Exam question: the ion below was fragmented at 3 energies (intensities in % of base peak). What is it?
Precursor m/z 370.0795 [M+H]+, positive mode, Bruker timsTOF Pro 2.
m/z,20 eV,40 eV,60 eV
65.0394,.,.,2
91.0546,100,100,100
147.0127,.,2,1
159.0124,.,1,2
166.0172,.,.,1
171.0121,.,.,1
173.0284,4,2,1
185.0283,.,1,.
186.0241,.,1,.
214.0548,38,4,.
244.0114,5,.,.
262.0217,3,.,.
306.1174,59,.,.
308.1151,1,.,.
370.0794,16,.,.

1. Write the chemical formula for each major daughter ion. 214.0548 C9H10ClFN3+; 91.0546 C7H7+
2. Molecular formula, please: C16H17ClFN3O2S
3. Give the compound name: 1-(5-chloro-3-fluoropyridin-2-yl)-4-phenylmethanesulfonylpiperazine
4. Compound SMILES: N1(c2ncc(Cl)cc2F)CCN(S(=O)(=O)Cc2ccccc2)CC1
